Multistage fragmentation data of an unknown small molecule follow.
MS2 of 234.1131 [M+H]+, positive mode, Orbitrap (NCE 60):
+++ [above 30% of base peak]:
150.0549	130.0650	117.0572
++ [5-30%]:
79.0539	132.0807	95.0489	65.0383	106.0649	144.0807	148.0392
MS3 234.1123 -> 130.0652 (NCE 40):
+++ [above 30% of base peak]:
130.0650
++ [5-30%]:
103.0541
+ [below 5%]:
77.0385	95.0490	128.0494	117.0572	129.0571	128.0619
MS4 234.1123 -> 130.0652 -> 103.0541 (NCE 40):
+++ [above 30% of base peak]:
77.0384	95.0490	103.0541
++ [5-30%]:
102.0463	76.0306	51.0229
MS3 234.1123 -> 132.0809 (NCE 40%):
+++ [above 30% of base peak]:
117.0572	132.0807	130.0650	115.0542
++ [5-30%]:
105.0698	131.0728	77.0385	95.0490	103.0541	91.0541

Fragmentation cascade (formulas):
C13H16NO3+ -(C4H8O3)-> C9H8N+ -(CHN)-> C8H7+
C13H16NO3+ -(C4H6O3)-> C9H10N+
Question: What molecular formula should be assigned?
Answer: C13H15NO3
Question: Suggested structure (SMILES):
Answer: O=C(O)c1ccc(N2CC3CCC(C2)O3)cc1
